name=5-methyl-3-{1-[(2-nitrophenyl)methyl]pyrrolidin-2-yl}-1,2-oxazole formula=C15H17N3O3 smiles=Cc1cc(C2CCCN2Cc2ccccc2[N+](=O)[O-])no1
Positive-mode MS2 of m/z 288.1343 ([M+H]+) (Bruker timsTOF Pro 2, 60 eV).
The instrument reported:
78.046	1000 = C6H6+
136.040	176 = C7H6NO2+
77.039	100 = C6H5+
105.034	58 = C7H5O+
130.066	34 = C9H8N+
70.065	33 = C4H8N+
131.061	20 = C8H7N2+
131.073	20 = C9H9N+
Ion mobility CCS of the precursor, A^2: 160.1
